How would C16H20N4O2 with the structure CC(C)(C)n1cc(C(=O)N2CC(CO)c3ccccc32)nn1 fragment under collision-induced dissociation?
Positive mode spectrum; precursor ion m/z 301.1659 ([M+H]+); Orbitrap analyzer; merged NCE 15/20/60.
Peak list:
mass:301.1665, int:23 / mass:245.1037, int:68 / mass:199.0868, int:15 / mass:189.1024, int:100 / mass:171.0919, int:12 / mass:154.0652, int:9 / mass:145.0760, int:12 / mass:144.0808, int:24 / mass:132.0807, int:15 / mass:130.0651, int:16 / mass:118.0650, int:10 / mass:57.0697, int:9
